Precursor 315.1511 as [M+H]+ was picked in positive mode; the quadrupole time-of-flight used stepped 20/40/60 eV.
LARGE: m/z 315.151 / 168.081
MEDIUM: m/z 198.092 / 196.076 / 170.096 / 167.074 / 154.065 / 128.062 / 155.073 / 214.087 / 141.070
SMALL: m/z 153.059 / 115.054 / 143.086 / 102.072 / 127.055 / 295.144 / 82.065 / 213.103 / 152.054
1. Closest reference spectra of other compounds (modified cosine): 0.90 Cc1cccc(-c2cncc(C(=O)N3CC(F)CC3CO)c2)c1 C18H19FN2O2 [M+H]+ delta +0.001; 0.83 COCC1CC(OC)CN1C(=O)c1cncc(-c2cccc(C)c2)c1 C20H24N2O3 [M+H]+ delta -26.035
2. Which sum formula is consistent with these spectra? C18H19FN2O2
3. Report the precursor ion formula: C18H20FN2O2+
4. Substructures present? amide; alcohol; benzene ring; pyridine; pyrrolidine
5. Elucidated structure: Cc1ccc(-c2cncc(C(=O)N3CC(F)CC3CO)c2)cc1
6. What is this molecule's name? [(2S,4S)-4-fluoro-1-[5-(4-methylphenyl)pyridine-3-carbonyl]pyrrolidin-2-yl]methanol
